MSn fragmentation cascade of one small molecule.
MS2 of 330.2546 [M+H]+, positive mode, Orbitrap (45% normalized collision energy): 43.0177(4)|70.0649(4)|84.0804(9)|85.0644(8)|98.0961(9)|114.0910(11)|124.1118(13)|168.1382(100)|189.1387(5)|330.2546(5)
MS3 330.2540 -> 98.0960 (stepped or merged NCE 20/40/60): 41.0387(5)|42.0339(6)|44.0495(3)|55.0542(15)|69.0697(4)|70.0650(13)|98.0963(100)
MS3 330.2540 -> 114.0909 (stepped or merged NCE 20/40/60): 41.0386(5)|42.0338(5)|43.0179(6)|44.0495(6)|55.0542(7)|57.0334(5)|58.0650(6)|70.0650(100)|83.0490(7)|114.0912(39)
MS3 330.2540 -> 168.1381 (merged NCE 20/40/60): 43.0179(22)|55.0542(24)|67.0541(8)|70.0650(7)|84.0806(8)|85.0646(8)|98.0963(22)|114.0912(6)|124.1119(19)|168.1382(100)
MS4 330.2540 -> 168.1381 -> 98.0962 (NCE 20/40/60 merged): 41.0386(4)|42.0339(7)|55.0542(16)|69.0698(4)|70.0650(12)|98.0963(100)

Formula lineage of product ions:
C20H32N3O+ -(C14H20N2O)-> C6H12N+
C20H32N3O+ -(C14H20N2)-> C6H12NO+
C20H32N3O+ -(C10H14N2)-> C10H18NO+ -(C4H6O)-> C6H12N+
Question: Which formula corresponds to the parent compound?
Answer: C20H31N3O
Question: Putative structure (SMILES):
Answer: c1ccc(N2CCN(C3CCN(CC4CCCO4)CC3)CC2)cc1
